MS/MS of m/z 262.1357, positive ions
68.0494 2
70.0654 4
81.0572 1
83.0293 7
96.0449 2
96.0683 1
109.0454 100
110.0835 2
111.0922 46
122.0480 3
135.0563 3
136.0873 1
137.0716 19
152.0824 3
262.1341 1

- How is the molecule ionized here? [M+H]+
- Theoretical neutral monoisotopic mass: 261.1277
- Which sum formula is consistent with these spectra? C14H16FN3O
- Assigned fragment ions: 137.0716 C7H9N2O+; 111.0922 C6H11N2+; 109.0454 C7H6F+
- Characteristic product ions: 109.0454 = fluorobenzyl
- Substructure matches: amide; benzene ring; pyrazole; aryl fluoride
- Tentative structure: Fc1ccccc1CNC(=O)c1c(C)nn(C)c1C
- Instrument: Bruker timsTOF Pro 2
- Collision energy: 40 eV
- Collision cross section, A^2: 163.8
